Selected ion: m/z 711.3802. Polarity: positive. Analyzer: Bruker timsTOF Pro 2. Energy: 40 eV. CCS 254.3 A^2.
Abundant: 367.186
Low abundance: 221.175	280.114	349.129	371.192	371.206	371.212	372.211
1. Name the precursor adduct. [2M+Na]+
2. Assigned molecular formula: C17H24N6O2
3. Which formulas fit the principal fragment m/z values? 367.186 C17H24N6NaO2+
